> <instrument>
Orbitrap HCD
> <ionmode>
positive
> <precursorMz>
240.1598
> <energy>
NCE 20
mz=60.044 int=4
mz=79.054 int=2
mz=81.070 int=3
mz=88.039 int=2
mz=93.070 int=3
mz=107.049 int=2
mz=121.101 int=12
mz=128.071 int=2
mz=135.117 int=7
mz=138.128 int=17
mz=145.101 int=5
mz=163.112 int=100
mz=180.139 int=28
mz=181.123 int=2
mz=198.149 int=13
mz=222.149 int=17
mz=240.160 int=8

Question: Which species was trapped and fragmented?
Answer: [M+H]+
Question: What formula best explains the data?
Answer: C13H21NO3
Question: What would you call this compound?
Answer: (5E,7E)-3-acetamidoundeca-5,7-dienoic acid
Question: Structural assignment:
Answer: C(CC=CC=CCCC)(CC(=O)O)NC(C)=O
